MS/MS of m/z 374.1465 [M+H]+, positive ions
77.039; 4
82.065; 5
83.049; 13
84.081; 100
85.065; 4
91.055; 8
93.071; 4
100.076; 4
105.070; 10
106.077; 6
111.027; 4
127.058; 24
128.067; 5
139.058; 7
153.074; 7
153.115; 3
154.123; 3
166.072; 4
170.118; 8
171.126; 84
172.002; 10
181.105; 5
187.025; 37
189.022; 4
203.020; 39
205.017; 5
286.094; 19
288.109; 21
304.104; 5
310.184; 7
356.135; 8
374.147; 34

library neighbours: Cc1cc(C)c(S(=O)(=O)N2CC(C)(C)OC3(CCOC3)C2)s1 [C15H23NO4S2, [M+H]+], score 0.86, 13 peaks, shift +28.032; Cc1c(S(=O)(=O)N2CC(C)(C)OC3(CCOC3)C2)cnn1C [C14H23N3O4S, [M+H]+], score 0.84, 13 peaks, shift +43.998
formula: C17H27NO4S2
fragments: 288.109 C13H22NO2S2+, 286.094 C13H20NO2S2+, 203.020 C8H11O2S2+, 187.025 C8H11OS2+, 171.126 C9H17NO2+, 127.058 C7H11S+, 84.081 C5H10N+, 83.049 C5H7O+
smiles: CC1(C)CN(S(=O)(=O)c2ccc(C(C)(C)C)s2)CC2(CCOC2)O1
instrument: Bruker timsTOF Pro 2
collision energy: 20/40/60 eV combined
ccs: 184.7
